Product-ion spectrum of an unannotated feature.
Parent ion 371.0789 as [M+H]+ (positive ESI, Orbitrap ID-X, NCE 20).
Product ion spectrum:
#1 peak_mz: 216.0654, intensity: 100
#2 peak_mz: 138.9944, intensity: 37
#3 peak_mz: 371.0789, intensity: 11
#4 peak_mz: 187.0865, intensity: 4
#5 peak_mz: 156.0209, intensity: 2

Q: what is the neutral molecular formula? C19H15ClN2O4
Proposed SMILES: O=C(NC(Cc1cc(=O)[nH]c2ccccc12)C(=O)O)c1ccc(Cl)cc1
Exam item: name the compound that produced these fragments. rebamipide
